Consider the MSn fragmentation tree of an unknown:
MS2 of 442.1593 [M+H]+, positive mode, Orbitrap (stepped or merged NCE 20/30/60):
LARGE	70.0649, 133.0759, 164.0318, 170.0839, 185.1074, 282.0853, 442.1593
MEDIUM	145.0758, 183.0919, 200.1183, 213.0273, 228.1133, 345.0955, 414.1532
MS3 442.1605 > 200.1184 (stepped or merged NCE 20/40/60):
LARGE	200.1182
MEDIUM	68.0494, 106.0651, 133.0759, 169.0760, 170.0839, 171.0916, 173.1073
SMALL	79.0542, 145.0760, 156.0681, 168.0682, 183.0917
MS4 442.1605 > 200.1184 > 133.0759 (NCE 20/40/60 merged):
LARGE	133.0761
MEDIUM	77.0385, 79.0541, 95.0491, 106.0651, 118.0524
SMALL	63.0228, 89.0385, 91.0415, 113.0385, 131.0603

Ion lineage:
C21H19F3N7O+ -(C9H5F3N4O)-> C12H14N3+ -(C4H5N)-> C8H9N2+
Formula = C21H18F3N7O
Smiles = Cc1ccc2nc(C3CCCN3C(=O)c3cn(-c4ccc(C(F)(F)F)cn4)nn3)[nH]c2c1
